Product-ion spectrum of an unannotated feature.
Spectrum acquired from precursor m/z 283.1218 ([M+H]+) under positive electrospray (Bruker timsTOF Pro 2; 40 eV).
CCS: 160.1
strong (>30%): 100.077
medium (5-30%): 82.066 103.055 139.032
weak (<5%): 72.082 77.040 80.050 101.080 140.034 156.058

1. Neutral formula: C14H19ClN2O2
2. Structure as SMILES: CC1OCCNC1C(=O)NCCc1ccccc1Cl
3. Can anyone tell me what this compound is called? (2R,3S)-N-[2-(2-chlorophenyl)ethyl]-2-methylmorpholine-3-carboxamide
